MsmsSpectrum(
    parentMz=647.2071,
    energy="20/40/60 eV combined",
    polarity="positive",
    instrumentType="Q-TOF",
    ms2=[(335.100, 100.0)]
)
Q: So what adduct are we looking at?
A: [2M+Na]+
Q: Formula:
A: C15H15F3N2O2
